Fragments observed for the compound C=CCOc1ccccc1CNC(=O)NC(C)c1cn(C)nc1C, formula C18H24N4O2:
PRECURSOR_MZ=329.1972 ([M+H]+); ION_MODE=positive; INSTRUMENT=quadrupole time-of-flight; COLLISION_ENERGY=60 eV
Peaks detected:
67.042 8
68.050 20
70.029 12 C3H4NO+
70.064 3
78.047 4 C6H6+
80.048 6 C5H6N+
82.065 15
84.081 4
91.054 16 C7H7+
94.066 5 C6H8N+
97.076 40 C5H9N2+
98.096 3
107.060 4 C6H7N2+
108.069 3 C6H8N2+
109.075 4 C6H9N2+
122.060 5 C7H8NO+
123.092 100 C7H11N2+
124.088 17 C6H10N3+
128.108 9
166.099 4 C8H12N3O+
Collision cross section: 180.7
